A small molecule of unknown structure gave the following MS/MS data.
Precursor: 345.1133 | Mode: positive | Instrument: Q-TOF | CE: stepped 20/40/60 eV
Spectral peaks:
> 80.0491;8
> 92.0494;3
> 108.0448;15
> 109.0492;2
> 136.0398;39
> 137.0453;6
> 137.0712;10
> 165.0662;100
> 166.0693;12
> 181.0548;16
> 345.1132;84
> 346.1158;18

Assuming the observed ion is [M+H]+, M is 345.1133 - 1.0073 = 344.1060 Da.
Mass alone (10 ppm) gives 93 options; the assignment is C15H16N6O2S, error +1.4 ppm, RDBE 11.
Diagnostic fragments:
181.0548 C7H9N4S+, loss of C8H8N2O2
165.0662 C8H9N2O2+, loss of C7H8N4S
137.0712 C7H9N2O+, loss of C8H8N4OS
136.0398 C7H6NO2+, loss of C8H11N5S
108.0448 C6H6NO+, loss of C9H11N5OS
Product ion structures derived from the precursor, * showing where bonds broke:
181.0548 *Nc1nc(-c2cnn(C)c2)cs1
165.0662 *C(=O)c1c(C)c(C)nn(C)c1=O
137.0712 *c1c(C)c(C)nn(C)c1=O
Record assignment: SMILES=Cc1nn(C)c(=O)c(C(=O)Nc2nc(-c3cnn(C)c3)cs2)c1C; formula=C15H16N6O2S
